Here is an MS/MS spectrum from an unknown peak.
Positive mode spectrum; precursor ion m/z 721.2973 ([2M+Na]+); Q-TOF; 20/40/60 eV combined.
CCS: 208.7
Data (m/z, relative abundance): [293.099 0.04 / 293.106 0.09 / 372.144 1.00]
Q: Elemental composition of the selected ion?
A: C38H38N10NaO4+
Q: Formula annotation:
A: C19H19N5O2
Q: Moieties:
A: amide; benzene ring; pyridine; imidazole
Q: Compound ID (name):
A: N-[5-(cyclopropylcarbamoyl)-2-methylphenyl]-2-methyl-3H-imidazo[4,5-b]pyridine-6-carboxamide
Q: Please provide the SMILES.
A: n1cc(C(=O)Nc2cc(C(=O)NC3CC3)ccc2C)cc2nc(C)[nH]c12
